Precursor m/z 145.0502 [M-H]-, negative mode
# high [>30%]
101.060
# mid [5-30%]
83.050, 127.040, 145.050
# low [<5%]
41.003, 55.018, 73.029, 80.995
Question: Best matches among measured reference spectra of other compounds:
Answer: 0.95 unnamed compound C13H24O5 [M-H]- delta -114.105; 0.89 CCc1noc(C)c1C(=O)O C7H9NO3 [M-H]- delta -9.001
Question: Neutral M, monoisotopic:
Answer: 146.0579
Question: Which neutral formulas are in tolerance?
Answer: C6H10O4 (-3.0 ppm)
Question: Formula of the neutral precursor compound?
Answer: C6H10O4
Question: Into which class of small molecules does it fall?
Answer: Fatty Acyls / Fatty acids and conjugates
Question: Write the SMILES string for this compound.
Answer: CC(CCC(=O)O)C(=O)O
Question: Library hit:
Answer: 2-METHYLGLUTARIC ACID
Question: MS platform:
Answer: Orbitrap ID-X
Question: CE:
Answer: stepped or merged NCE 20/30/60
